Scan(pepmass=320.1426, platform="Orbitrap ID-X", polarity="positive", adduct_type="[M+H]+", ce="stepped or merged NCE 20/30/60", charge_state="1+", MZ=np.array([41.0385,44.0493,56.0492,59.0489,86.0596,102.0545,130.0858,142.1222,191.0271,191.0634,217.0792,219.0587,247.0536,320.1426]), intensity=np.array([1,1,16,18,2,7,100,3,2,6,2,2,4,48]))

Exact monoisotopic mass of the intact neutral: 319.1354. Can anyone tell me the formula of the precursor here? C16H22N3O2S+. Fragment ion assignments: 191.0634 C10H11N2S+; 130.0858 C6H12NO2+; 102.0545 C4H8NO2+; 59.0489 C3H7O+; 56.0492 C3H6N+. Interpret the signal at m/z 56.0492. C3H6N+. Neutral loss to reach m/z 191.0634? C6H11NO2. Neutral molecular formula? C16H21N3O2S. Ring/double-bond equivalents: 8. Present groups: amide; thiophene; pyrazole. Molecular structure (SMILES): CCOCC(=O)NCCn1nc(-c2cccs2)cc1C1CC1.
